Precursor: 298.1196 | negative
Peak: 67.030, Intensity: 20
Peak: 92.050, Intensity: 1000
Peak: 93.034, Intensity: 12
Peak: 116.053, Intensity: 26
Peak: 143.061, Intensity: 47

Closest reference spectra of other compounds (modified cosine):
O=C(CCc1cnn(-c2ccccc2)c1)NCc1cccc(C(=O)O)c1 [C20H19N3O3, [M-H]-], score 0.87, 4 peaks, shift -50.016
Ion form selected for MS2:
[M-H]-
Which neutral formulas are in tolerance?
C16H17N3O3 (-0.4 ppm), C11H17F4N3O2 (+4.0 ppm), C11H26ClN3S2 (+4.0 ppm), C15H22ClNO3 (-6.5 ppm), C14H14FN7 (-8.7 ppm); 32 CHNOPSFCl formulas within 10 ppm
Molecular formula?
C16H17N3O3
Any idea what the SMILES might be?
CC1(C(=O)O)CCN(C(=O)c2cncn2-c2ccccc2)C1
Proper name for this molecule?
3-methyl-1-(1-phenyl-1H-imidazole-5-carbonyl)pyrrolidine-3-carboxylic acid
Instrument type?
Bruker timsTOF Pro 2
Collision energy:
60 eV
Collision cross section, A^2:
179.8
